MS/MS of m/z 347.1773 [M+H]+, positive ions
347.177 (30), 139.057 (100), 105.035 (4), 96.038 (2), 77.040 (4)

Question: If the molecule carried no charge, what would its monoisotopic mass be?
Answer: 346.1693
Question: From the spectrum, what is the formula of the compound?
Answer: C19H23FN2O3
Question: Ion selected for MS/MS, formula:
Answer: C19H24FN2O3+
Question: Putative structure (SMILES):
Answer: COc1ccc(CN2CCC(NC(=O)c3occc3C)CC2)cc1F
Question: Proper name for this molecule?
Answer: N-{1-[(3-fluoro-4-methoxyphenyl)methyl]piperidin-4-yl}-3-methylfuran-2-carboxamide
Question: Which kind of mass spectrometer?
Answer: Bruker timsTOF Pro 2
Question: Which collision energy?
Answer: stepped 20/40/60 eV
Question: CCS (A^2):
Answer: 182.2
